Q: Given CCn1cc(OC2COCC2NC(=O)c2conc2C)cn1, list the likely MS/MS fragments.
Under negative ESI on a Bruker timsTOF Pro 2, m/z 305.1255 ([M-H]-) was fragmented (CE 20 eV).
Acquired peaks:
mz = 95.0143; I = 0.027
mz = 108.0461; I = 0.941
mz = 111.0566; I = 1.000
mz = 145.0634; I = 0.025
mz = 145.0667; I = 0.038
mz = 152.0348; I = 0.346
mz = 192.0778; I = 0.882
mz = 193.0626; I = 0.026
mz = 220.1092; I = 0.897
mz = 222.0871; I = 0.040
mz = 264.0991; I = 0.348
mz = 305.1255; I = 0.265
CCS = 167.2
